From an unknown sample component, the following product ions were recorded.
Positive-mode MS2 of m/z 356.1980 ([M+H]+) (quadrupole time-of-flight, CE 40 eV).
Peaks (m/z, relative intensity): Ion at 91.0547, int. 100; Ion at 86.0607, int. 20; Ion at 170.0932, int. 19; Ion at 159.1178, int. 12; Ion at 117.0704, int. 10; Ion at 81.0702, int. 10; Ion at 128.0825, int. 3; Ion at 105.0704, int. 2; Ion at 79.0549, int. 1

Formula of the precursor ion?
C20H26N3O3+
From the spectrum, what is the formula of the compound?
C20H25N3O3
Which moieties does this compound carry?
amide, benzene ring, morpholine
Canonical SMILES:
c1ccccc1C1CCC(C(=O)N2CCOC(c3noc(C)n3)C2)CC1
